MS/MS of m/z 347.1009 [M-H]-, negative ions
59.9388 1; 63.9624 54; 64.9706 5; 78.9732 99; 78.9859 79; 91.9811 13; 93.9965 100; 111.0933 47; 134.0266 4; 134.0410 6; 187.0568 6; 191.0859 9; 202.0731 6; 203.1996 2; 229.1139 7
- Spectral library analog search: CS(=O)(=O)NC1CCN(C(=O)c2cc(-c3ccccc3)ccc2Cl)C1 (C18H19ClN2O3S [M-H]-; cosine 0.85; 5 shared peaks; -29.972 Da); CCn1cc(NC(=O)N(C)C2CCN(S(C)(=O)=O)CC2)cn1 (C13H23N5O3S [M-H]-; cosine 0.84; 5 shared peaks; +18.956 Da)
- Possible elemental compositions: C17H26Cl2OS (+0.1 ppm), C13H16ClF3N6 (+1.3 ppm), C15H22ClFN2O2S (+2.1 ppm), C8H19ClF2N8OS (+6.5 ppm); 96 CHNOPSFCl formulas within 10 ppm
- State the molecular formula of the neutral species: C15H22ClFN2O2S
- Precursor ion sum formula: C15H21ClFN2O2S-
- Translate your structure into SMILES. S(C)(=O)(=O)NCC1CCN(C(C)c2ccc(F)c(Cl)c2)CC1
- Name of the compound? N-({1-[1-(3-chloro-4-fluorophenyl)ethyl]piperidin-4-yl}methyl)methanesulfonamide
- Which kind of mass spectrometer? Bruker timsTOF Pro 2
- Energy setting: 60 eV
- Collision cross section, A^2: 185.6
